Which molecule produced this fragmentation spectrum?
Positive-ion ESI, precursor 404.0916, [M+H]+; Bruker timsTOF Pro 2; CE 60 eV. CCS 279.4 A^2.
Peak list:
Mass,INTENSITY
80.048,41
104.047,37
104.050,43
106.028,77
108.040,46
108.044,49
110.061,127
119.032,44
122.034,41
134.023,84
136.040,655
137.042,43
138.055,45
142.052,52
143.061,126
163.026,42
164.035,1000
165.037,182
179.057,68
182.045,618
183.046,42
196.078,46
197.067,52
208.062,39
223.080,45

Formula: C18H17N3O6S
Rdbe: 12
Smiles: COc1cc(C(=O)O)cc(NS(=O)(=O)c2cnn(-c3ccccc3)c2)c1OC
Name: 3,4-dimethoxy-5-(1-phenyl-1H-pyrazole-4-sulfonamido)benzoic acid
